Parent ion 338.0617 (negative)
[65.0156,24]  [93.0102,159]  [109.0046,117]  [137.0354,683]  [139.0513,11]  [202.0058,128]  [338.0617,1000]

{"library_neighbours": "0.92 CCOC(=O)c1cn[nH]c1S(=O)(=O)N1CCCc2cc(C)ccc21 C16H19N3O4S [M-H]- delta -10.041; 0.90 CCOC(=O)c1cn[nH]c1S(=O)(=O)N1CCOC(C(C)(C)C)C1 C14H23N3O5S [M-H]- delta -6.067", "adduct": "[M-H]-", "candidate_formulas": "C14H14FN3O4S (+0.2 ppm), C9H14F5N3O3S (+4.0 ppm), C10H10FN9O2S (+8.1 ppm); 91 CHNOPSFCl formulas within 10 ppm", "formula": "C14H14FN3O4S", "precursor_ion": "C14H13FN3O4S-", "groups": "ester; aniline nitrogen; sulfonamide; benzene ring; pyrazole; aryl fluoride", "smiles": "CCOC(=O)c1cn[nH]c1S(=O)(=O)N1CCc2c(F)cccc21", "instrument": "Bruker timsTOF Pro 2", "collision_energy": "stepped 20/40/60 eV", "ccs": "171.2"}
